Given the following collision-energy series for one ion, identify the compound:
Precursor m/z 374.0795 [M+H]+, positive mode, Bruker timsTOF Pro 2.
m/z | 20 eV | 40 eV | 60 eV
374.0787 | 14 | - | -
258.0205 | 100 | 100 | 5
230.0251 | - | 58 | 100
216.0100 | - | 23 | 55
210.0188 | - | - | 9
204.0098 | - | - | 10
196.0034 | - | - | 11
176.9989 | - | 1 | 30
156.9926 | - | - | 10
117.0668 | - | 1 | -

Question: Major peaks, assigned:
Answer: 258.0205 C11H7F3NOS+
Question: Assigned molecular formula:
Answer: C15H14F3N3O3S
Question: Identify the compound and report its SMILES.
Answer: NC(=O)C1(O)CN(C(=O)CCc2nc3cc(C(F)(F)F)ccc3s2)C1
